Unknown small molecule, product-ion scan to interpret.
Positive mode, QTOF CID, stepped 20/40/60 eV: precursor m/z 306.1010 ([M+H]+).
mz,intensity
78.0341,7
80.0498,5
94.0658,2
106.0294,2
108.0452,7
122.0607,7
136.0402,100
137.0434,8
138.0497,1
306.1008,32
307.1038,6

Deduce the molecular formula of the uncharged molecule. C15H16ClN3O2
Predicted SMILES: c1(Cl)ccc(N(C)C)c(NC(=O)c2cccn(C)c2=O)c1
